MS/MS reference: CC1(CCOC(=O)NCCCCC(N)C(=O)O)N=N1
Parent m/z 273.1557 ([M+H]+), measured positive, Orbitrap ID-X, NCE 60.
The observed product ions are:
55.0543 50 C4H7+
56.0495 28 C3H6N+
67.0542 7 C5H7+
84.0808 100 C5H10N+
97.0076 15
125.0025 8
139.0005 16
157.0110 53
166.9956 22
